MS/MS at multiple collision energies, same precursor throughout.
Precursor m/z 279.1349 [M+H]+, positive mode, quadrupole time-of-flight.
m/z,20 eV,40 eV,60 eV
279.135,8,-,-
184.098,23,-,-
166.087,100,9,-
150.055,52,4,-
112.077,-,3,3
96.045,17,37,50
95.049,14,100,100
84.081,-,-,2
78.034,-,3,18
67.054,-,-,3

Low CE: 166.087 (C9H12NO2+) most intense. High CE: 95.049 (C6H7O+) most intense.
{"formula": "C14H18N2O4", "smiles": "O=C(CCn1ccccc1=O)NC1CCCC1C(=O)O"}
